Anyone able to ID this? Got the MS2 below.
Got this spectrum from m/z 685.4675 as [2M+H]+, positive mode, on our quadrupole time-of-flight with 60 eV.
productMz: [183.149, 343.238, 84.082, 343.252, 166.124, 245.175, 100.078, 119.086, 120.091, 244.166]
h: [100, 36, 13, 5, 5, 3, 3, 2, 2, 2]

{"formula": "C21H30N2O2", "name": "1'-[3-(4-ethylphenyl)propanoyl]-[1,4'-bipiperidin]-2-one", "smiles": "CCc1ccc(CCC(=O)N2CCC(N3CCCCC3=O)CC2)cc1"}
